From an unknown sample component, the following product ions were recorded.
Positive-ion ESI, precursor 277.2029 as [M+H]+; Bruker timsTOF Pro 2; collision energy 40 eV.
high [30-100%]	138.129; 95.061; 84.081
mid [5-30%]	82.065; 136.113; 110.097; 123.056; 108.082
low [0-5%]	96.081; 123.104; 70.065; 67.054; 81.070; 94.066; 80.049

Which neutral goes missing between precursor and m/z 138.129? C6H9N3O
Deduce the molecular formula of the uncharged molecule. C15H24N4O
Which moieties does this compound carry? amide; tertiary amine; piperidine; pyrazole
Structure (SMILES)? C(=O)(Cc1cnn(C)c1)NC1CCN(CC(=C)C)CC1
